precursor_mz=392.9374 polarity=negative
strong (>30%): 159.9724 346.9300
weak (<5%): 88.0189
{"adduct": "[M+HCOO]-", "formula": "C13H8Cl4N2O", "fragments": "159.9724 C6H4Cl2N-", "name": "1,3-bis(3,5-dichlorophenyl)urea", "smiles": "O=C(Nc1cc(Cl)cc(Cl)c1)Nc1cc(Cl)cc(Cl)c1", "instrument": "Orbitrap ID-X", "collision_energy": "merged NCE 15/20/60"}
